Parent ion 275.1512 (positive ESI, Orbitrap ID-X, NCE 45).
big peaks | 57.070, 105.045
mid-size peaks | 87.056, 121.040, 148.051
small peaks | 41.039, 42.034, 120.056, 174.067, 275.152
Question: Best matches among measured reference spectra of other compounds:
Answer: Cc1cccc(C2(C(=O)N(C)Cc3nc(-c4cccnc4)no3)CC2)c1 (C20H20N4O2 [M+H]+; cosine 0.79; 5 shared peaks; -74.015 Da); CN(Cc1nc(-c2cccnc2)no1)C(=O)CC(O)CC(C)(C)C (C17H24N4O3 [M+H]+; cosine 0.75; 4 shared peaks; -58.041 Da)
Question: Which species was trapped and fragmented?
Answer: [M+H]+
Question: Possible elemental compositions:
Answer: C9H21F3N4S (+0.1 ppm), C11H19FN4O3 (-0.7 ppm), C12H23N2O3P (-2.6 ppm), C13H23ClN2O2 (-3.2 ppm), C14H18N4O2 (+3.5 ppm); 7 CHNOPSFCl formulas within 5 ppm
Question: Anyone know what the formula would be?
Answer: C14H18N4O2
Question: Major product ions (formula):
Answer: 148.051 C7H6N3O+; 57.070 C4H9+; 42.034 C2H4N+
Question: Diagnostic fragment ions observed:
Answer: 57.070 = butyl cation
Question: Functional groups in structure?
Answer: amide, pyridine
Question: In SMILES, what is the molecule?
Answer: CC(NC(=O)C(C)(C)C)c1nc(-c2ccncc2)no1
